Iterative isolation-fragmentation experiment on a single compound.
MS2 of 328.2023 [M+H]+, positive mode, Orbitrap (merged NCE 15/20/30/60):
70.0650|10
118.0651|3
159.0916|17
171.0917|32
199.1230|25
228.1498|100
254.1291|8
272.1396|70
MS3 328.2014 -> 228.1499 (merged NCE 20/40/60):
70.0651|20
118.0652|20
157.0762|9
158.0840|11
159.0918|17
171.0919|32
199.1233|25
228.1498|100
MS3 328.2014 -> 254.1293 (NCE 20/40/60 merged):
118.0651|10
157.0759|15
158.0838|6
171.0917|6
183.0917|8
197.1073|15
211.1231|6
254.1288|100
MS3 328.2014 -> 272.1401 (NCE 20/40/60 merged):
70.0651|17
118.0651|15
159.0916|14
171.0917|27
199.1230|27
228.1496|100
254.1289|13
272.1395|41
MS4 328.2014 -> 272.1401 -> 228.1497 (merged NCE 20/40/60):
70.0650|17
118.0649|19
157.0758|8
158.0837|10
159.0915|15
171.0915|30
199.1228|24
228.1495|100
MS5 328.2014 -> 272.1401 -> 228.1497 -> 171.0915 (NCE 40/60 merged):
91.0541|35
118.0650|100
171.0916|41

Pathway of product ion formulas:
C19H26N3O2+ -(C5H8O2)-> C14H18N3+
C19H26N3O2+ -(C4H10O)-> C15H16N3O+
C19H26N3O2+ -(C4H8)-> C15H18N3O2+ -(CO2)-> C14H18N3+ -(C3H7N)-> C11H11N2+
FORMULA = C19H25N3O2
SMILES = C1(c2ncc(-c3ccccc3)[nH]2)CCCN(C(=O)OC(C)(C)C)C1
